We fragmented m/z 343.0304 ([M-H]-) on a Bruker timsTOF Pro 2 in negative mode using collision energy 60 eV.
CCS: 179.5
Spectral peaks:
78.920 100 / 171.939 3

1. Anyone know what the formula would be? C13H17BrN2O4
2. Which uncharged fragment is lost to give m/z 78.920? C13H16N2O4
3. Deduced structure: CC1OCCC1(O)CNC(=O)Cn1cc(Br)ccc1=O
